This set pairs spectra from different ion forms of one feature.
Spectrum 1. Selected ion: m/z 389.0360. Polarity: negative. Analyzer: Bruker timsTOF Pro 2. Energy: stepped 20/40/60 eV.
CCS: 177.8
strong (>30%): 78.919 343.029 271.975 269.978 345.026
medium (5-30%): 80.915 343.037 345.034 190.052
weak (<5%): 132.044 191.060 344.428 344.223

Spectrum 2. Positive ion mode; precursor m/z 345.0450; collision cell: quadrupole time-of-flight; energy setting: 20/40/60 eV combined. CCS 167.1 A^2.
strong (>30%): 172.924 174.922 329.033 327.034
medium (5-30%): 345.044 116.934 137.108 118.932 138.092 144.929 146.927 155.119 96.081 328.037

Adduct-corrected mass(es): 344.0378 from 389.0360 as [M+HCOO]-, 344.0377 from 345.0450 as [M+H]+.
formula	C13H17BrN2O4
fragments	from the [M+H]+ precursor, 327.034 C13H16BrN2O3+; 172.924 C5H2BrO2+; 138.092 C8H12NO+; 137.108 C8H13N2+; 116.934 C3H2Br+
smiles	CNC(=O)CC1(O)CCCN(C(=O)c2coc(Br)c2)C1
